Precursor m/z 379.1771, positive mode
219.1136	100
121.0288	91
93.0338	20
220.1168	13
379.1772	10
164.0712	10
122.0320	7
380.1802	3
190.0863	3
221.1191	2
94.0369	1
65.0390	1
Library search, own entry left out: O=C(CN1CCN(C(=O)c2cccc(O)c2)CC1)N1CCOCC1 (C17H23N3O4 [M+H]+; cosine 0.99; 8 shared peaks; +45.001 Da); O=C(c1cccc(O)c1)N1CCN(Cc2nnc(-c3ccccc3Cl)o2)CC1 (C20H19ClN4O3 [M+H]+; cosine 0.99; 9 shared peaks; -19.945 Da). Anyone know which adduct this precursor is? [M+H]+. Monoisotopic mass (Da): 378.1692. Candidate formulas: C21H22N4O3 (+1.7 ppm), C11H28FN4O7P (+4.9 ppm), C14H27FN6OS2 (+7.0 ppm), C14H29ClF2N2O5 (-9.2 ppm); 88 CHNOPSFCl formulas within 10 ppm. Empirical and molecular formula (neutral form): C21H22N4O3. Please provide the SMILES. Cc1ccccc1-c1nnc(CN2CCN(C(=O)c3cccc(O)c3)CC2)o1. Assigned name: 3-(4-{[5-(2-methylphenyl)-1,3,4-oxadiazol-2-yl]methyl}piperazine-1-carbonyl)phenol. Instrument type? Bruker timsTOF Pro 2. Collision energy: stepped 20/40/60 eV. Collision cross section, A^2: 199.6.
